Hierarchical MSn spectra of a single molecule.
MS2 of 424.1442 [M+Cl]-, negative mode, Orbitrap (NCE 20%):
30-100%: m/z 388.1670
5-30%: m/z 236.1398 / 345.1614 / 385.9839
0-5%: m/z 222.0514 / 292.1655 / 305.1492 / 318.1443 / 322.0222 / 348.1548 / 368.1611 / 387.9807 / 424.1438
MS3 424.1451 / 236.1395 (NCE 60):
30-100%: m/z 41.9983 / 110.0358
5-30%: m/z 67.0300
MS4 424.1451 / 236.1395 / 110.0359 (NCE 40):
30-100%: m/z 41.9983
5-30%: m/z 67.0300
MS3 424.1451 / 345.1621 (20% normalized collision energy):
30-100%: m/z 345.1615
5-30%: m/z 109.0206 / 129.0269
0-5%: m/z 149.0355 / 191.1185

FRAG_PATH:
C17H25ClF2N3O5-, minus C5H7ClF2O3 gives C12H18N3O2-, minus C8H14O gives C4H4N3O-
C17H25ClF2N3O5-, minus CH2ClNO gives C16H23F2N2O4-
{"formula": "C17H25F2N3O5", "smiles": "CCCC(CCC)C(=O)Nc1ccn(C2OC(CO)C(O)C2(F)F)c(=O)n1"}
